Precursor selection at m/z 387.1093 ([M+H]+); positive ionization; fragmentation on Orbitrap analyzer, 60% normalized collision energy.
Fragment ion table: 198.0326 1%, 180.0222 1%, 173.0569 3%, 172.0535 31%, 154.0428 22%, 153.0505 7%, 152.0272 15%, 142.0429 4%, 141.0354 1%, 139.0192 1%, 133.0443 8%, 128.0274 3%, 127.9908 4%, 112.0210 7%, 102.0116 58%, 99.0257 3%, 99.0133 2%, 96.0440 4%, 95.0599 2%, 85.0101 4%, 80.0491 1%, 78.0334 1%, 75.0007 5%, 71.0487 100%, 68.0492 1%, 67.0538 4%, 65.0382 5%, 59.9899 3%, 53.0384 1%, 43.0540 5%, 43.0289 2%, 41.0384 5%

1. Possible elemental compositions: C16H17F3N4O2S (-1.1 ppm), C11H18ClF3N8S (+1.2 ppm), C19H16F2N4OS (+1.9 ppm), C17H21F2N2O2PS (-2.4 ppm), C15H16F2N4O6 (-4.6 ppm); 85 CHNOPSFCl formulas within 5 ppm
2. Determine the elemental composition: C16H17F3N4O2S
3. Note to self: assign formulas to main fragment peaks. 172.0535 C6H10N3OS+; 154.0428 C6H8N3S+; 152.0272 C6H6N3S+; 102.0116 C2H4N3S+; 71.0487 C4H7O+
4. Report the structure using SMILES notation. CC(NC(=O)Nc1nnc(C2CCCO2)s1)c1cccc(C(F)(F)F)c1
